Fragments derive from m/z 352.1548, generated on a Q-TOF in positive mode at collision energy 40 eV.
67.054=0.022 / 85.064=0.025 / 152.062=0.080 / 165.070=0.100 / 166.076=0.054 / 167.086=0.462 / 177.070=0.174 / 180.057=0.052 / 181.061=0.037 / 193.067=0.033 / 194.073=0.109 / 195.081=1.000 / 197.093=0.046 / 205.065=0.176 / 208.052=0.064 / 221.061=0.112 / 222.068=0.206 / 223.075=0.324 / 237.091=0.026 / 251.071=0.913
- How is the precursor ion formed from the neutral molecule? [M+H]+
- Which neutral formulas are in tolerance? C12H23FN5O4P (+1.0 ppm), C21H21NO4 (+1.3 ppm), C14H26NO7P (+8.1 ppm); 58 CHNOPSFCl formulas within 10 ppm
- From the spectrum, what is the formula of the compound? C21H21NO4
- Hydrogen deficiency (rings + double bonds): 12
- SMILES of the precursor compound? COc1ccccc1-c1cccc2cc(C(=O)NC3CCOCC3)oc12
- Which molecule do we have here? 7-(2-methoxyphenyl)-N-(oxan-4-yl)-1-benzofuran-2-carboxamide
